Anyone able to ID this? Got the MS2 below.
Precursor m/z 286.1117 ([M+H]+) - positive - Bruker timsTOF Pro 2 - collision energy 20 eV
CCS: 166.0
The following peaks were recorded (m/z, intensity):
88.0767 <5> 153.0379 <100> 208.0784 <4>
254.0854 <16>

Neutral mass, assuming [M+H]+: 286.1117 - 1.0073 = 285.1044 Da.
Accurate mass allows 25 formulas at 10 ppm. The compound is C13H19NO4S (+3.3 ppm, 5 rings plus double bonds).
Peak-by-peak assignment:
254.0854 C12H16NO3S+, loss of methanol (CH4O)
208.0784 C11H14NOS+, loss of C2H6O3
153.0379 C8H9OS+, loss of C5H11NO3
88.0767 C4H10NO+, loss of C9H10O3S
Bond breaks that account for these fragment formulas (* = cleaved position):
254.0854 *CCC(NC(=O)c1ccc(C(C)C)s1)C(=O)O
208.0784 *CCC(*)NC(=O)c1ccc(C(C)C)s1
153.0379 *C(=O)c1ccc(C(C)C)s1
88.0767 *NC(*)CCOC
The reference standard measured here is 4-methoxy-2-{[5-(propan-2-yl)thiophen-2-yl]formamido}butanoic acid, C13H19NO4S, COCCC(NC(=O)c1ccc(C(C)C)s1)C(=O)O.
